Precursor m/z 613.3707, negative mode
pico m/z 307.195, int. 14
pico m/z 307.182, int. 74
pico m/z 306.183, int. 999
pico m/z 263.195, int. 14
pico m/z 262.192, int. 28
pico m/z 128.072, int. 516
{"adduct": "[2M-H]-", "formula": "C16H25N3O3", "fragments": "306.183 C16H24N3O3-; 128.072 C6H10NO2-", "rdbe": "6", "smiles": "C1C(C)C(C(=O)O)CN1C(=O)Cc1c(CC)nn(C)c1CC", "instrument": "Bruker timsTOF Pro 2", "collision_energy": "stepped 20/40/60 eV", "ccs": "243.0"}
